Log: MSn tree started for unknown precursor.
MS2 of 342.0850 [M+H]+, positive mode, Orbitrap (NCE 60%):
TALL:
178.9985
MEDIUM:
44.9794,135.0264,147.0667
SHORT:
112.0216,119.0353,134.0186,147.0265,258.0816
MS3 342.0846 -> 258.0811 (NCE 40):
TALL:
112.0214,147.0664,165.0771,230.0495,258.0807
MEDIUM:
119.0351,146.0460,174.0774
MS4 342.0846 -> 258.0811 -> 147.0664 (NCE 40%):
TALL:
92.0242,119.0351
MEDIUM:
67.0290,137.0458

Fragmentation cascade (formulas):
C16H16N5S2+ -(C4H4S)-> C12H12N5S+ -(C5H5NS)-> C7H7N4+
What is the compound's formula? C16H15N5S2
Elucidated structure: CCn1cnc2c(NC(c3cccs3)c3cccs3)ncnc21
